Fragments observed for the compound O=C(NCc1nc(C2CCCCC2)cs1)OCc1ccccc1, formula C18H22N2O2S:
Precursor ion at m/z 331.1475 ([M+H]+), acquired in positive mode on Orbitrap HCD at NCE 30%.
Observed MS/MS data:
INTENSE | 91.054
MODERATE | 168.084, 180.084
FAINT | 287.158, 331.147
